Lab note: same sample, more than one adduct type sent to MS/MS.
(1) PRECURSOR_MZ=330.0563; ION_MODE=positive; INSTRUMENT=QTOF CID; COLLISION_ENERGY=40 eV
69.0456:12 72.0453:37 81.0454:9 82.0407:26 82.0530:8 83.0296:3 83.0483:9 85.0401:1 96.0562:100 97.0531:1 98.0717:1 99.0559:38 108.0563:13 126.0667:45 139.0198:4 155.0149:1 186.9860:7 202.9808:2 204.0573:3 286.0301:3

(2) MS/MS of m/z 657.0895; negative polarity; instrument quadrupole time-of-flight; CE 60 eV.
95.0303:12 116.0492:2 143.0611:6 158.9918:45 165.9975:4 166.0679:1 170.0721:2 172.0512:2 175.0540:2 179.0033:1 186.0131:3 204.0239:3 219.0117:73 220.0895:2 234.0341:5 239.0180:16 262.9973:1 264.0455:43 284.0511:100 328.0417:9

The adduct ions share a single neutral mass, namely 329.0490 from 330.0563 as [M+H]+, 329.0484 from 657.0895 as [2M-H]-.
Q: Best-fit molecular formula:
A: C12H12FN3O5S
Q: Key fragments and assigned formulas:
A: from the [M+H]+ precursor, 186.9860 C7H4FO3S+; 139.0198 C7H4FO2+; 126.0667 C5H8N3O+; 82.0530 C4H6N2+; 69.0456 C3H5N2+
Q: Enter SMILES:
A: O=C(O)c1ccc(S(=O)(=O)Nc2cnn(CCO)c2)c(F)c1
Q: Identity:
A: 3-fluoro-4-{[1-(2-hydroxyethyl)-1H-pyrazol-4-yl]sulfamoyl}benzoic acid
